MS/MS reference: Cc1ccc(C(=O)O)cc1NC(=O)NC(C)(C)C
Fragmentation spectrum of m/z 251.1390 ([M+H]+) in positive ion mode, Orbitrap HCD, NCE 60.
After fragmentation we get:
57.0696 (128), 79.0538 (114), 91.0538 (72), 93.0569 (350), 104.0491 (515), 106.0647 (160), 107.0487 (120), 108.0804 (157), 122.0597 (90), 132.0440 (65), 150.0545 (172), 160.0388 (999)
